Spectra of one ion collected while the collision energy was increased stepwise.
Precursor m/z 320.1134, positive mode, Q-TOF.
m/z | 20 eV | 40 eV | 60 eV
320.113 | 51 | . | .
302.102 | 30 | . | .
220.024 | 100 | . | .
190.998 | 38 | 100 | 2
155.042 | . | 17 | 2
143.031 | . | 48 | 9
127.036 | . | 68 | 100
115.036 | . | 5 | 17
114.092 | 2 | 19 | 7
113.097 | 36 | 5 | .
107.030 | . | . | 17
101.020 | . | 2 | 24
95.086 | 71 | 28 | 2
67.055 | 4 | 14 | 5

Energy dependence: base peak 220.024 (C8H8F2NO2S+) at low CE -> 127.036 (C7H5F2+) at high CE.
adduct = [M+H]+
fragments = 302.102 C14H18F2NO2S+, 220.024 C8H8F2NO2S+, 190.998 C7H5F2O2S+, 127.036 C7H5F2+, 115.036 C6H5F2+, 114.092 C6H12NO+, 113.097 C7H13O+, 107.030 C7H4F+
formula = C14H19F2NO3S
smiles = Cc1cc(F)c(S(=O)(=O)NC(C)CC2CCOC2)cc1F
name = 2,5-difluoro-4-methyl-N-[1-(oxolan-3-yl)propan-2-yl]benzene-1-sulfonamide
